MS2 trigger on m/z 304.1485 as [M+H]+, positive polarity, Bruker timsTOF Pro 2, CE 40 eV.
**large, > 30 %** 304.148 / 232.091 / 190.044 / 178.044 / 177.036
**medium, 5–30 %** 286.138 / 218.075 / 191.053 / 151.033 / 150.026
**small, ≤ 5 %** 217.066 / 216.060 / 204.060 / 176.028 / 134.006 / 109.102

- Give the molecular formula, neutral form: C16H21N3OS
- Composition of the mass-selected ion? C16H22N3OS+
- Which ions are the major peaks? 232.091 C12H14N3S+, 190.044 C9H8N3S+, 178.044 C8H8N3S+
- Identify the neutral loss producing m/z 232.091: C4H8O
- Name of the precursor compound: 2,2,4,4-tetramethyl-1-[6-(thiophen-2-yl)pyrimidin-4-yl]pyrrolidin-3-ol
- Which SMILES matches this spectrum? CC1(C)CN(c2cc(-c3cccs3)ncn2)C(C)(C)C1O
